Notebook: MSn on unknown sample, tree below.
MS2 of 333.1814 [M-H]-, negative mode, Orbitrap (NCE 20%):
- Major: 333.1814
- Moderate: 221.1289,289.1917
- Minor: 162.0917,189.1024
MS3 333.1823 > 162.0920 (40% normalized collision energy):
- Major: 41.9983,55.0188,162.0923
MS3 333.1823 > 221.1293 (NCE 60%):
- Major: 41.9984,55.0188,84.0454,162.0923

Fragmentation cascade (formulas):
C18H25N2O4- -(C8H13NO3)-> C10H12NO-
C18H25N2O4- -(C6H8O2)-> C12H17N2O2-
FORMULA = C18H26N2O4
SMILES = c1cc(CNC(=O)C(C)N2CCOC(C(C)C)C2)ccc1C(=O)O
